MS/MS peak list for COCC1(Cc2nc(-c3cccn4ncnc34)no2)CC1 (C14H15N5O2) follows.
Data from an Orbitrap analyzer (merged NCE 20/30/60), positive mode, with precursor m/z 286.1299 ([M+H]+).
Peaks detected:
65.0383	23	C5H5+
67.0540	56	C5H7+
82.0649	29
95.0490	23
160.0616	92	C7H6N5+
226.1089	84	C12H12N5+
254.1038	83	C13H12N5O+
286.1303	100	C14H16N5O2+
